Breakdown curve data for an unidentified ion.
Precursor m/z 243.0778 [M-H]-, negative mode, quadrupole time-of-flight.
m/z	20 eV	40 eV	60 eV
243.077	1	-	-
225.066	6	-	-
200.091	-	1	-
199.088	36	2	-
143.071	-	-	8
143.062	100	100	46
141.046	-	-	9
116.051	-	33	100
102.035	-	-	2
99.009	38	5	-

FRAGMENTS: 199.088 C12H11N2O-; 143.062 C9H7N2-; 99.009 C4H3O3-
FORMULA: C13H12N2O3
SMILES: O=C(O)CCC(=O)Nc1cnc2ccccc2c1
